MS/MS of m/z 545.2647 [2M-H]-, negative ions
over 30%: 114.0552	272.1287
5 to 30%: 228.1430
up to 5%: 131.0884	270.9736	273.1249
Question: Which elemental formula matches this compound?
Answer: C16H19NO3
Question: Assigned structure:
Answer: O=C(O)C1CCN(C(=O)C2CCCc3ccccc32)C1
Question: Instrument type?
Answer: Bruker timsTOF Pro 2
Question: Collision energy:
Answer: 40 eV
Question: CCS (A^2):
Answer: 232.1
